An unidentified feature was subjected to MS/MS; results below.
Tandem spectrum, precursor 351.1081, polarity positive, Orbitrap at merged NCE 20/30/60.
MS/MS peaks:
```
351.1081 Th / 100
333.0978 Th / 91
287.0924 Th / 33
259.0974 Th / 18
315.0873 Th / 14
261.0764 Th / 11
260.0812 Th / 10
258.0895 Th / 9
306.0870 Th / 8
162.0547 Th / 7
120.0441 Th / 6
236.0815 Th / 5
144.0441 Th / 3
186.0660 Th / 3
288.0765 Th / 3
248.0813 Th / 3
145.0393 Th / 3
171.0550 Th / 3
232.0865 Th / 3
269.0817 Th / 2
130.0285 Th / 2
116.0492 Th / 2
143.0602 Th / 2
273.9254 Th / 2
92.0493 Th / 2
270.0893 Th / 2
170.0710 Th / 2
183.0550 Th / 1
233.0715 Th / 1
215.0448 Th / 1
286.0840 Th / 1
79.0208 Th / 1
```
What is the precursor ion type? [M+H]+. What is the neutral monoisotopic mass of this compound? 350.1015. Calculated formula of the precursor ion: C18H15N4O4+. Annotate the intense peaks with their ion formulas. 333.0978 C18H13N4O3+; 315.0873 C18H11N4O2+; 287.0924 C17H11N4O+; 259.0974 C16H11N4+; 186.0660 C10H8N3O+; 120.0441 C7H6NO+. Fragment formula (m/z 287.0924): C17H11N4O+. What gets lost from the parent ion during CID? H2O (water) to 333.0978; H4O2 (two waters) to 315.0873. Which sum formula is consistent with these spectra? C18H14N4O4. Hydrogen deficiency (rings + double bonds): 14. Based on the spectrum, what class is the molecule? Benzene and substituted derivatives / Benzoic acids and derivatives. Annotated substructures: carboxylic acid; aniline nitrogen; benzene ring; pyrimidine. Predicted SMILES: O=C(O)c1cccc(Nc2nccc(Nc3ccccc3C(=O)O)n2)c1. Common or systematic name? Bisanilinopyrimidine, 3q.
